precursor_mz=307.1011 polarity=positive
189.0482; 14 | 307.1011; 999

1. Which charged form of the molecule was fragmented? [M+H]+
2. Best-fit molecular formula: C17H14N4S
3. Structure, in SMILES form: Cc1nc(-n2cnc3ccccc32)c2c3c(sc2n1)CCC3
4. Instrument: Orbitrap ID-X
5. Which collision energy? 20% (normalized)
